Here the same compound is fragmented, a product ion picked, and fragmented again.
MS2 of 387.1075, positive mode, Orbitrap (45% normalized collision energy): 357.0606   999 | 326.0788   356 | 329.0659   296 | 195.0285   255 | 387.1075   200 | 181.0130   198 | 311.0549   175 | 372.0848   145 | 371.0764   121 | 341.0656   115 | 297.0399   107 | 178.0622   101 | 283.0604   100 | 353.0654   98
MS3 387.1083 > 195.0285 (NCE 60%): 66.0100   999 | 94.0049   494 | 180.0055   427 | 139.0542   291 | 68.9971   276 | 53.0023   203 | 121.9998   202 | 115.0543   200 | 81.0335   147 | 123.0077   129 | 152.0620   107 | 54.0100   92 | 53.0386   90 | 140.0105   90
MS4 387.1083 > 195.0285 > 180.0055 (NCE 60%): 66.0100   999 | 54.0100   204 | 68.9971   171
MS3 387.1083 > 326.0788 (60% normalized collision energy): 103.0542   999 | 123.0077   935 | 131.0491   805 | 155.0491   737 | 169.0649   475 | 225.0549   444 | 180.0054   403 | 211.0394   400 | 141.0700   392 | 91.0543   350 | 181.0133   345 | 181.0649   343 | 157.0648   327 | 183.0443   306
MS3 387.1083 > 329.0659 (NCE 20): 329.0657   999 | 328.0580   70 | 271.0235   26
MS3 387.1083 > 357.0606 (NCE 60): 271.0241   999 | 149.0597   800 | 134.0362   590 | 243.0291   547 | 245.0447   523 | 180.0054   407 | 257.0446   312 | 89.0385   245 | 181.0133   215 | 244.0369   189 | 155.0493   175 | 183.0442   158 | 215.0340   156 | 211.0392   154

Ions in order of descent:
C20H19O8+ -(C2H5O2)-> C18H14O6+
C20H19O8+ -(C3H6O)-> C17H13O7+
C20H19O8+ -(C2H6)-> C18H13O8+
Which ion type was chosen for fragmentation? [M+H]+
Identify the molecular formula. C20H18O8
Can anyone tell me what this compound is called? Irisflorentin
Output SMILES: COc1cc(-c2coc3cc4c(c(OC)c3c2=O)OCO4)cc(OC)c1OC
